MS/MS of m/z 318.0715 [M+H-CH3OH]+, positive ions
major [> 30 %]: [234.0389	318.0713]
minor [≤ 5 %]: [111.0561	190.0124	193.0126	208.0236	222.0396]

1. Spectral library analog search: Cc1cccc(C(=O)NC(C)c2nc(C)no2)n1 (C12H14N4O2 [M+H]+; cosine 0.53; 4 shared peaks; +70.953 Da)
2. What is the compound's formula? C16H16FN3O3S
3. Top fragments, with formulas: 234.0389 C12H9FNOS+, 193.0126 C10H6FOS+, 190.0124 C10H5FNS+
4. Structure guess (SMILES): COCc1c(C(=O)NC(C)c2nc(C)no2)sc2cccc(F)c12
5. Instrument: Bruker timsTOF Pro 2
6. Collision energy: 20 eV
